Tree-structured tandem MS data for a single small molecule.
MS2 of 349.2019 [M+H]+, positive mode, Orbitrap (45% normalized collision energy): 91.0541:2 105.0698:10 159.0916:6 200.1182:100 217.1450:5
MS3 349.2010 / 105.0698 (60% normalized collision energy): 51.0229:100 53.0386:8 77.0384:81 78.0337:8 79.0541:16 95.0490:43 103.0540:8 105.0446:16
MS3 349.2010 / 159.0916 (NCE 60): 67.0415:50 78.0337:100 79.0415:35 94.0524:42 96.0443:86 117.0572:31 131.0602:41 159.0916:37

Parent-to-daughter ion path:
C21H25N4O+, minus C13H16N4O gives C8H9+
Q: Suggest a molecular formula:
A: C21H24N4O
Q: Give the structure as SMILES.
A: Cc1nn(-c2ccccn2)c(C)c1CCNC(=O)CCc1ccccc1
